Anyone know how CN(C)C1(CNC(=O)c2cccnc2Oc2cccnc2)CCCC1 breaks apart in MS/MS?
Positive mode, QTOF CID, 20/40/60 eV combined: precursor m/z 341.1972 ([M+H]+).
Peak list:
#,m/e,Abund
1,341.1976,34
2,296.1397,71
3,216.0769,8
4,201.0626,3
5,199.0509,100
6,171.0557,9
7,143.0605,5
8,122.0239,3
9,116.0497,6
10,95.0605,2
11,81.0700,6
12,79.0543,4
13,78.0338,3
